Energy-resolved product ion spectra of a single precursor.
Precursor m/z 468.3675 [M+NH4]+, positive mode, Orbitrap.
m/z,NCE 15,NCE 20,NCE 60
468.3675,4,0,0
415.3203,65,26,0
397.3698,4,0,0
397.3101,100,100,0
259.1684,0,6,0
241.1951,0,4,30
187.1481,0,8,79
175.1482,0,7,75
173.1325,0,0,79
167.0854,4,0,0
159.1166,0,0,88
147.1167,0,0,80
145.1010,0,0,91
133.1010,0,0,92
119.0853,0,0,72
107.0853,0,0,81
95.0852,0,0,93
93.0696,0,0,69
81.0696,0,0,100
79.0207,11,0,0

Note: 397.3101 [C27H41O2+] is the top peak at low CE, replaced by 81.0696 [C6H9+] once the energy is high.
- Major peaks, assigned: 415.3203 C27H43O3+; 397.3101 C27H41O2+; 241.1951 C18H25+; 187.1481 C14H19+; 175.1482 C13H19+; 173.1325 C13H17+; 159.1166 C12H15+; 147.1167 C11H15+
- From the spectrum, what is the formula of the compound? C27H46O5
- SMILES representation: CCC1C(O)C2C(CC(O)C3(C)C(C(C)CC(C)C(=O)O)CCC23)C2(C)CCC(O)CC12
